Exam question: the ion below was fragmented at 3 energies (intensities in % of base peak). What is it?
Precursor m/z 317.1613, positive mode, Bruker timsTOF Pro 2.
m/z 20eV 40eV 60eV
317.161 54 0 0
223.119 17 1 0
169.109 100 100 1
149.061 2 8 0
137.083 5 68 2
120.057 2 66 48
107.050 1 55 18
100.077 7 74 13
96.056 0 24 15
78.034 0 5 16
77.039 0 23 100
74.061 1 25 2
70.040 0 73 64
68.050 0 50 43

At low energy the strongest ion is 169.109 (C7H13N4O+), but at high energy 77.039 (C6H5+) outgrows it.
Q: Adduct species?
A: [M+H]+
Q: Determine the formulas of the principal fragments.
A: 223.119 C10H15N4O2+; 169.109 C7H13N4O+; 137.083 C6H9N4+; 120.057 C6H6N3+; 107.050 C7H7O+; 100.077 C5H10NO+; 96.056 C4H6N3+; 78.034 C5H4N+
Q: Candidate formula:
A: C16H20N4O3
Q: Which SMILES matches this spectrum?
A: COC1CC(c2ncn[nH]2)N(C(=O)CCOc2ccccc2)C1
